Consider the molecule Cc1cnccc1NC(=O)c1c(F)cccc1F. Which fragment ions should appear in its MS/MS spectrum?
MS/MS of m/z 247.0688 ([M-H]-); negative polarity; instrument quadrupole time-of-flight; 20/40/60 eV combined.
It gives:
Mass | height | ion
----- | ----- | -----
73.0078 | 18 | C6H-
73.0107 | 6 | 
93.0147 | 98 | C6H2F-
113.0212 | 100 | C6H3F2-
Ion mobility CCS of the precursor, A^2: 153.1
